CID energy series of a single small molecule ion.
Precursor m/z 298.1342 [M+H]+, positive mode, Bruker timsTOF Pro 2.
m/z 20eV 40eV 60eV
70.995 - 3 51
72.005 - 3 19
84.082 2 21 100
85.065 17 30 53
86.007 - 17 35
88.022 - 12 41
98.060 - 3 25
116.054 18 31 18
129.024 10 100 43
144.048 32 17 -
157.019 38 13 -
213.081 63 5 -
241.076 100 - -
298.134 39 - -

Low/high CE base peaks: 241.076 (C9H13N4O2S+) / 84.082 (C5H10N+).
Q: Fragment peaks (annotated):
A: 241.076 C9H13N4O2S+; 213.081 C8H13N4OS+; 157.019 C4H5N4OS+; 144.048 C6H10NOS+; 129.024 C3H5N4S+; 116.054 C5H10NS+; 98.060 C5H8NO+; 88.022 C3H6NS+
Q: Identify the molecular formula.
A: C12H19N5O2S
Q: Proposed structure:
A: c1(SC(C)C(=O)NC2CC2)nnnn1C1CCOCC1
Q: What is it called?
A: N-cyclopropyl-2-{[1-(oxan-4-yl)-1H-1,2,3,4-tetrazol-5-yl]sulfanyl}propanamide
